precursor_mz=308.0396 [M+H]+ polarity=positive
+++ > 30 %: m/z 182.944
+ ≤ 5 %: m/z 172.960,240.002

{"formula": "C13H14BrN3O", "smiles": "O=C(NCCCn1ccnc1)c1cccc(Br)c1", "name": "3-bromo-N-[3-(1H-imidazol-1-yl)propyl]benzamide", "instrument": "Orbitrap ID-X", "collision_energy": "60% (normalized)"}
